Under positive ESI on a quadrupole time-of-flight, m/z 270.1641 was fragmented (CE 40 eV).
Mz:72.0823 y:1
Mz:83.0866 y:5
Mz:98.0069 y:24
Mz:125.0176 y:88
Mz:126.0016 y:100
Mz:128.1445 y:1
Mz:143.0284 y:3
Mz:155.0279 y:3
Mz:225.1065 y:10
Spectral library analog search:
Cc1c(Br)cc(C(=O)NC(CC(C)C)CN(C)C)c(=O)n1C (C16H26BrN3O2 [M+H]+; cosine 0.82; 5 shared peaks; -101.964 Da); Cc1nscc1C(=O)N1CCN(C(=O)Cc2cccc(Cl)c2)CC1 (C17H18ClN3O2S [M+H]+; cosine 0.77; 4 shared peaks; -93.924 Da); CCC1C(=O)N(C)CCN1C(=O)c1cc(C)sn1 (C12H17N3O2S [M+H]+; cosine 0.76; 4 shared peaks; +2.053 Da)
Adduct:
[M+H]+
Formulas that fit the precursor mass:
C10H24FN3O2S (-1.9 ppm), C13H23N3OS (+2.4 ppm), C14H24NO2P (+8.8 ppm); 11 CHNOPSFCl formulas within 10 ppm
Which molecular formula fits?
C13H23N3OS
RDB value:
4
Connectivity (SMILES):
CN(C)CC(NC(=O)c1cc(C)sn1)C(C)CC
Structure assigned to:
N-[(2S,3S)-1-(dimethylamino)-3-methylpentan-2-yl]-5-methyl-1,2-thiazole-3-carboxamide
